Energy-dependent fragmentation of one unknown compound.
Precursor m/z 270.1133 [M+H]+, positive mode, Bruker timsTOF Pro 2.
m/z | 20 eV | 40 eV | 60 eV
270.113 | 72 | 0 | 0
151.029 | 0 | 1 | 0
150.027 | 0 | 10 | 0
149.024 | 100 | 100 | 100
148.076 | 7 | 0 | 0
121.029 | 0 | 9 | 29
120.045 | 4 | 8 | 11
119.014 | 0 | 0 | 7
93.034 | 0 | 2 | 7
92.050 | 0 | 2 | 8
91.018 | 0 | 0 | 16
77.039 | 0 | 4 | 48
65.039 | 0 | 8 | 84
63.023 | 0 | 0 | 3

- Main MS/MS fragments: 149.024 C8H5O3+; 121.029 C7H5O2+; 120.045 C7H6NO+; 91.018 C6H3O+; 77.039 C6H5+; 65.039 C5H5+
- Which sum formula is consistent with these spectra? C16H15NO3
- Assigned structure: CCN(C(=O)c1cccc2c1OCO2)c1ccccc1
